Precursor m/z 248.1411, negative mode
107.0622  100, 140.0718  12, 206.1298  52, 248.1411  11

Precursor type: [M-H]-
Monoisotopic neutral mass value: 249.1477
MolecularFormula: C13H19N3O2
Give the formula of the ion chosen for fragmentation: C13H18N3O2-
Molecular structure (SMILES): O=C(Nc1cccc(C)n1)C(NC(C)=O)C(C)C
Instrument: Bruker timsTOF Pro 2
Energy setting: 20 eV
Collision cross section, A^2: 163.2
